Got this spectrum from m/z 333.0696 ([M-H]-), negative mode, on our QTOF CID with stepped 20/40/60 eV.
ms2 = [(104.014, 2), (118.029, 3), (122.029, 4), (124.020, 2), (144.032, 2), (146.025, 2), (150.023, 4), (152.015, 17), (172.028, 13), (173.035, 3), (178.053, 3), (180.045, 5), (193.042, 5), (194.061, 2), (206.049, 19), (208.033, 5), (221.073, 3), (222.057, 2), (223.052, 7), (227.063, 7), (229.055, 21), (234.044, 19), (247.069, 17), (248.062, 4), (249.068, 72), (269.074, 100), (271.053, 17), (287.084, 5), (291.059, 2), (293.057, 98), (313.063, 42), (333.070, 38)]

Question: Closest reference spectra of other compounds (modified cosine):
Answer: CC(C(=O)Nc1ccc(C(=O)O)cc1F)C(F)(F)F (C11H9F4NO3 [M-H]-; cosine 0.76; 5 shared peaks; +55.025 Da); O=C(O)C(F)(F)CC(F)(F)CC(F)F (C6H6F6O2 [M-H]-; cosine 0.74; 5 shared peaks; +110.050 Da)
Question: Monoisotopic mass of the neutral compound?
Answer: 334.0765
Question: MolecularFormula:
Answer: C16H12F2N2O4
Question: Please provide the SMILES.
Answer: CC(=O)Nc1cc(NC(=O)c2cccc(C(=O)O)c2)c(F)cc1F
